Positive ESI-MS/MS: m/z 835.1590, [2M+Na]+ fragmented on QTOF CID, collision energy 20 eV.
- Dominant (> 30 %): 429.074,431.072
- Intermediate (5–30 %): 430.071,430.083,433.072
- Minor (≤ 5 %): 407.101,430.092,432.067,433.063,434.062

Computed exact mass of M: 406.0851. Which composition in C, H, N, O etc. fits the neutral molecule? C20H20Cl2N2O3. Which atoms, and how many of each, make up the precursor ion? C40H40Cl4N4NaO6+. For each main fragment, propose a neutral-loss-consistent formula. 429.074 C20H20Cl2N2NaO3+.
